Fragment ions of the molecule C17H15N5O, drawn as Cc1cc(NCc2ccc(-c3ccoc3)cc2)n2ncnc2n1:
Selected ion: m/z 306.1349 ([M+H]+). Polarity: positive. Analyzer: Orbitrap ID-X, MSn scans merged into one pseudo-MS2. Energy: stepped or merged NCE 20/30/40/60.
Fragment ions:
(157.0646 100)
(128.0619 53)
(306.1346 25)
(102.0463 9)
(155.0602 8)
(129.0697 7)
(145.0647 6)
(127.0541 6)
